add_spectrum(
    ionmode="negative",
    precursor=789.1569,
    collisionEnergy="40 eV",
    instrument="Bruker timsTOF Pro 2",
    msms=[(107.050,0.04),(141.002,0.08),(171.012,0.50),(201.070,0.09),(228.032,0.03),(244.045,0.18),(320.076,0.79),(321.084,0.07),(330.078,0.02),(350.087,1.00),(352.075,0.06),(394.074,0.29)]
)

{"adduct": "[2M-H]-", "formula": "C18H18FNO6S", "fragments": "350.087 C17H17FNO4S-; 320.076 C16H15FNO3S-; 244.045 C10H11FNO3S-; 141.002 C6H5O2S-; 107.050 C7H7O-", "groups": "carboxylic acid; methoxy; sulfonamide; benzene ring; morpholine; aryl fluoride", "smiles": "COc1ccc(S(=O)(=O)N2CCOCC2c2cccc(F)c2)cc1C(=O)O"}
